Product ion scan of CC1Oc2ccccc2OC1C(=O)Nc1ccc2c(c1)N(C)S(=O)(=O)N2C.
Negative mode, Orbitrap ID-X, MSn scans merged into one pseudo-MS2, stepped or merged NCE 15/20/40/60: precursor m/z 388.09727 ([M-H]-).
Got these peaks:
>30%: 93.03418	108.02122	121.02899. 5-30%: 41.00298	65.03933	67.01848	109.02903	148.08731	149.02358	324.13369. <5%: 133.06397	149.06010	216.11313.
